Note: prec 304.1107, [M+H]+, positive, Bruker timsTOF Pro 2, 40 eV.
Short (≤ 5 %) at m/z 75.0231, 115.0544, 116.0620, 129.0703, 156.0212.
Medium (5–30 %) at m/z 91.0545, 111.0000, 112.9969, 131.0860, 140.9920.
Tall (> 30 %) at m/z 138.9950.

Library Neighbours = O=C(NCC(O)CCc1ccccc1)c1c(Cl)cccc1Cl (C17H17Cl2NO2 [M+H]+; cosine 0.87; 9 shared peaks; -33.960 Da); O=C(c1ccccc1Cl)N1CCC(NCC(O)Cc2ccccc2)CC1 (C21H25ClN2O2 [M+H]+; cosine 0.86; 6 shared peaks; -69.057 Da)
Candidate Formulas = C14H19ClFNO3 (-1.1 ppm), C17H18ClNO2 (+2.7 ppm), C10H12F3N7O (-7.0 ppm), C9H15FN7O2P (+8.4 ppm), C10H14F5N3O2 (+9.3 ppm); 45 CHNOPSFCl formulas within 10 ppm
Formula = C17H18ClNO2
Groups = amide; alcohol; benzene ring; aryl chloride
Smiles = c1(CC(O)C(C)NC(=O)c2ccccc2Cl)ccccc1
Name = 2-chloro-N-(3-hydroxy-4-phenylbutan-2-yl)benzamide
